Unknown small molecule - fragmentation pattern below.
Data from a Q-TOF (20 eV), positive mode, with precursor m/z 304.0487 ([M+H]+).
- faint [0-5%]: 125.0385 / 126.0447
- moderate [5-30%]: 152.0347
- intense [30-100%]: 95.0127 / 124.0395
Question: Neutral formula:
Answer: C14H10ClN3O3
Question: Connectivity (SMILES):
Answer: O=C(NCc1nc(-c2ccc(Cl)cc2)no1)c1ccco1
